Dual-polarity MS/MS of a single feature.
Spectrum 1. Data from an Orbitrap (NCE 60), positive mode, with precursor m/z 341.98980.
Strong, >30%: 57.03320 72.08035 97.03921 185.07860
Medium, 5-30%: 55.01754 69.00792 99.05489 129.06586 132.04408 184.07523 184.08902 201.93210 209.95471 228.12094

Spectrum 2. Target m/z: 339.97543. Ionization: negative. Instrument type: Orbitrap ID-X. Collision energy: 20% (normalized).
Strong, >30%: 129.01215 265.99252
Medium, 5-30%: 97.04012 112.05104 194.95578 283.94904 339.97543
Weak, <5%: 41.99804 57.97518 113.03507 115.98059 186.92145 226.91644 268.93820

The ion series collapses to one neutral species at 340.9825 from 341.98980 as [M+H]+, 340.9827 from 339.97543 as [M-H]-.
{"formula": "C12H12BrN3O2S", "fragments": "from the [M-H]- precursor, 283.94904 C9H7BrN3OS-, 129.01215 C4H5N2OS-, 97.04012 C4H5N2O-, 57.97518 CNS-, 41.99804 CNO-", "smiles": "CCc1nnc(SCC(=O)Nc2cccc(Br)c2)o1"}
